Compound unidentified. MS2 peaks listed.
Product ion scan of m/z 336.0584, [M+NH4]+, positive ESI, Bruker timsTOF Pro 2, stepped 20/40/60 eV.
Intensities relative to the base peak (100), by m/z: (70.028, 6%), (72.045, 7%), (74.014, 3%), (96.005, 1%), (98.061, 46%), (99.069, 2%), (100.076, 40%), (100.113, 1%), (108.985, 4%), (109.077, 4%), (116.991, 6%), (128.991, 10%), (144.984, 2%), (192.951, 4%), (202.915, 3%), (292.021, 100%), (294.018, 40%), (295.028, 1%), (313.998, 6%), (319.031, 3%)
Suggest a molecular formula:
C12H12ClFN2O3S
Write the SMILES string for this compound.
CN(C1(C#N)CCOC1)S(=O)(=O)c1c(F)cccc1Cl
